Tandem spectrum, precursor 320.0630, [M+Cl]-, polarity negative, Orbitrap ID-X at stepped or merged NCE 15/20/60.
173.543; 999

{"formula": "C15H15N3OS", "precursor_ion": "C15H15ClN3OS-"}
